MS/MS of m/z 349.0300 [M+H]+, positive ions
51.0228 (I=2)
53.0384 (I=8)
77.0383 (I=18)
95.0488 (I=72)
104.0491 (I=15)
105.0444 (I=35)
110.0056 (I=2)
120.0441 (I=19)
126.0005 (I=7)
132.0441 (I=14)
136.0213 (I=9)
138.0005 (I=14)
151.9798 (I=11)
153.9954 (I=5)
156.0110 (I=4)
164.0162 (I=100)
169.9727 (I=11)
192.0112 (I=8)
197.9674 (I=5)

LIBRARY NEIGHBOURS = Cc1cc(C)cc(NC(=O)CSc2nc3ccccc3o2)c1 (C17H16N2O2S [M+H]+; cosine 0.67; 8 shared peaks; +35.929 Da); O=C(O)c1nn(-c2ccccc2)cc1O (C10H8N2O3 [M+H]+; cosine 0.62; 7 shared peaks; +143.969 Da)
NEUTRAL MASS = 348.0238
FORMULA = C15H12N2O4S2
SMILES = COC(=O)c1sccc1NC(=O)CSc1nc2ccccc2o1
INSTRUMENT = Orbitrap ID-X
COLLISION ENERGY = 60% (normalized)
